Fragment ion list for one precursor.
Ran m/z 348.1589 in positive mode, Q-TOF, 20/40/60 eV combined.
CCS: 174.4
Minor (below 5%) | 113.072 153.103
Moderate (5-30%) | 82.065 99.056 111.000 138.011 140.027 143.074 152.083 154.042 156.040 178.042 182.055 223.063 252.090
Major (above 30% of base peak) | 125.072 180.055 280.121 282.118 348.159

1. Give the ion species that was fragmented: [M+H]+
2. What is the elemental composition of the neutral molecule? C17H22ClN5O
3. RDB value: 9
4. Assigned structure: O=C(NCCCn1ccnc1)NC1CCN(c2cccc(Cl)c2)C1
